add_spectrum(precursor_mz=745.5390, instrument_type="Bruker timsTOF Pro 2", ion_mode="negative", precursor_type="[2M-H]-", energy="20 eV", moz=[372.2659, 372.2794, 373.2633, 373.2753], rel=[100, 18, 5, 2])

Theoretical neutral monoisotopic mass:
373.2729
MolecularFormula:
C22H35N3O2
Annotate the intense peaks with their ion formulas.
372.2659 C22H34N3O2-
What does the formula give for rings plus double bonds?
7
